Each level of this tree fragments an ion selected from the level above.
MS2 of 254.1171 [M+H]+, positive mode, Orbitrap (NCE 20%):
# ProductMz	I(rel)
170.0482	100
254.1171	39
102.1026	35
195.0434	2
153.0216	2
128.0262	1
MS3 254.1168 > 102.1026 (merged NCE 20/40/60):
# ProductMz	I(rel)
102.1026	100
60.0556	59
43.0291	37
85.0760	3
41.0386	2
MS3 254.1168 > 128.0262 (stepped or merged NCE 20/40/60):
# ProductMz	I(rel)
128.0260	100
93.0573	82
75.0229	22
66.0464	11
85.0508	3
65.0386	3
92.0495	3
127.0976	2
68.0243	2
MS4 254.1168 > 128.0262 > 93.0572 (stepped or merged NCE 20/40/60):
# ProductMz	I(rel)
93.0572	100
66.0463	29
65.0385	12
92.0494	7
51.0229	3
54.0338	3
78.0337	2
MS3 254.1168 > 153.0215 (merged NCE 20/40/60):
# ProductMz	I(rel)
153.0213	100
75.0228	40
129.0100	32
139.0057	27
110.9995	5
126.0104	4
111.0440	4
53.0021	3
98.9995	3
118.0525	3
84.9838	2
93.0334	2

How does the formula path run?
C11H17ClN5+ -(C5H10N4)-> C6H7ClN+ -(Cl)-> C6H7N+
C11H17ClN5+ -(C4H11N3)-> C7H6ClN2+
Based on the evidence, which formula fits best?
C11H16ClN5
Which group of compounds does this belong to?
Organonitrogen compounds / Guanidines
2D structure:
CC(C)N=C(N)N=C(N)Nc1ccc(Cl)cc1
Name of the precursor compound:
chlorguanide
